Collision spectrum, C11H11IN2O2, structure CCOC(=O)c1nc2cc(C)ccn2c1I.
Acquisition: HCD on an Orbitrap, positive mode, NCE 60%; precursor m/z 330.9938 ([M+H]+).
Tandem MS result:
S [above 30% of base peak] at m/z 103.0415, 130.0525, 256.9574, 302.9631.
M [5-30%] at m/z 104.0494, 110.0599, 129.0447, 134.0475, 148.0631.
W [below 5%] at m/z 78.0463, 79.0415, 106.0524, 229.9465, 274.9682, 284.9529.
